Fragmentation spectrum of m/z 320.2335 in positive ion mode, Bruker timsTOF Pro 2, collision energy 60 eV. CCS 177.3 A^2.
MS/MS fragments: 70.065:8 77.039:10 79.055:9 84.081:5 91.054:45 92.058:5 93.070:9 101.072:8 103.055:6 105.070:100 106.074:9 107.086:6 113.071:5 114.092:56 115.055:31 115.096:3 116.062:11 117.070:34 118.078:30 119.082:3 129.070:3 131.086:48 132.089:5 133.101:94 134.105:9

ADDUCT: [M+H]+
NEUTRAL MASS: 319.2260
PRECURSOR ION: C18H30N3O2+
FRAGMENTS: 133.101 C10H13+; 131.086 C10H11+; 114.092 C6H12NO+; 105.070 C8H9+; 91.054 C7H7+
DIAGNOSTIC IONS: 91.054 = benzyl/tropylium; 77.039 = phenyl
FORMULA: C18H29N3O2
RDBE: 6
GROUPS: tertiary amine, urea, benzene ring, morpholine
SMILES: Cc1cc(C)cc(CCNC(=O)N(C)CCN2CCOCC2)c1
